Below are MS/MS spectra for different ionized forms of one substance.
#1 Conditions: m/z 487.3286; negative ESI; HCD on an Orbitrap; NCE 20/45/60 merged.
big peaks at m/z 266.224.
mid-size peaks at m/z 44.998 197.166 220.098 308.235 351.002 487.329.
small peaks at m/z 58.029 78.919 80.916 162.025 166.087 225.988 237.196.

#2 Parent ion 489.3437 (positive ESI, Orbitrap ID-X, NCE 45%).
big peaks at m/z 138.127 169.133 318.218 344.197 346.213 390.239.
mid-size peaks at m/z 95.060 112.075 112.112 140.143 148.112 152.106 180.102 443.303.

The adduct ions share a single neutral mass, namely 488.3359 from 487.3286 as [M-H]-; 488.3364 from 489.3437 as [M+H]+.
Q: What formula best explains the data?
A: C27H44N4O4
Q: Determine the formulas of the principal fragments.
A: from the [M-H]- precursor, 308.235 C17H30N3O2-; 266.224 C15H28N3O-; 220.098 C12H14NO3-; 197.166 C11H21N2O-; 44.998 CHO2-
Q: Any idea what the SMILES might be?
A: CCOC(=O)c1[nH]c(C)c(CCC(=O)N2CCCC(C(=O)NCCCN3CCCCCC3)C2)c1C
